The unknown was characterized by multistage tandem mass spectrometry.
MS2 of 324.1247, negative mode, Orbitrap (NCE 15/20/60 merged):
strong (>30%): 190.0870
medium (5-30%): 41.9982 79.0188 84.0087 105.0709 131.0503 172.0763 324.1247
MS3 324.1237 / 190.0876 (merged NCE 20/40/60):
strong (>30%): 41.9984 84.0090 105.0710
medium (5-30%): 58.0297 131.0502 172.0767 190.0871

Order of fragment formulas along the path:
C19H18NO4-, minus C8H6O2 gives C11H12NO2-
1. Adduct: [M-H]-
2. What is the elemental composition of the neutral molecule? C19H19NO4
3. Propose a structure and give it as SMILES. Cc1cccc(CC(=O)NCC(O)c2ccc(-c3ccco3)o2)c1
